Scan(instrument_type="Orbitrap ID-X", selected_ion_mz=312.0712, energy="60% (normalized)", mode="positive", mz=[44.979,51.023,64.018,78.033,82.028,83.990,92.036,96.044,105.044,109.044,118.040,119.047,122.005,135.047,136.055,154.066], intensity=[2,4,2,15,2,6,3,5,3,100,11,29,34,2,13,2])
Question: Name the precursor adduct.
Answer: [M+H]+
Question: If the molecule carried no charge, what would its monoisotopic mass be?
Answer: 311.0641
Question: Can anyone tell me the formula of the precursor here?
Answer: C15H11FN5S+
Question: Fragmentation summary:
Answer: 109.044 C7H6F+, 78.033 C5H4N+
Question: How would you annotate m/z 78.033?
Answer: C5H4N+
Question: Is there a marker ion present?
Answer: 109.044 = fluorobenzyl
Question: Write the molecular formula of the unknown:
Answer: C15H10FN5S
Question: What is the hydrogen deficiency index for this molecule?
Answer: 13
Question: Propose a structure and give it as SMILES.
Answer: Fc1ccccc1Cc1nnc2sc(-c3cccnc3)nn12
